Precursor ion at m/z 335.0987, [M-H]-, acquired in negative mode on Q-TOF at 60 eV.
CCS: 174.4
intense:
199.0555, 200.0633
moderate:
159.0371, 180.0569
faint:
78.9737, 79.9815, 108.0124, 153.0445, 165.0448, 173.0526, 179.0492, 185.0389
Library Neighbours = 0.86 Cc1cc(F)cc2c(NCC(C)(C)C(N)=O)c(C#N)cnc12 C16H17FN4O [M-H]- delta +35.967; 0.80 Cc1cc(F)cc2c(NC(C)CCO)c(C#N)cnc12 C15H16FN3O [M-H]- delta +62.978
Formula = C15H17FN4O2S
Fragments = 200.0633 C11H7FN3-; 180.0569 C11H6N3-; 173.0526 C10H6FN2-; 79.9815 H2NO2S-
Smiles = CCS(=O)(=O)NCCNc1c(C#N)cnc2c(C)cc(F)cc12
Name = N-{2-[(3-cyano-6-fluoro-8-methylquinolin-4-yl)amino]ethyl}ethane-1-sulfonamide
